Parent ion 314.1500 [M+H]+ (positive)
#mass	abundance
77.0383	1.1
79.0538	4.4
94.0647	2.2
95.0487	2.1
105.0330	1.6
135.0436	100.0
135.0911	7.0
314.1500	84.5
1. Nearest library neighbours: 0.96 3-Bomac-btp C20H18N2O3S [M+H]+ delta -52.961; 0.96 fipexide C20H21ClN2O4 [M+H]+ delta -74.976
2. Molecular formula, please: C17H19N3O3
3. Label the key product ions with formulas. 135.0911 C8H11N2+, 135.0436 C8H7O2+, 79.0538 C6H7+
4. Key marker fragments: 135.0436 = methylenedioxybenzyl or methoxybenzoyl
5. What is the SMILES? Cc1nc2c([nH]1)CC(C(=O)NCc1ccc3c(c1)OCO3)CC2
6. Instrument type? Orbitrap ID-X
7. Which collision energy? stepped or merged NCE 20/45/60
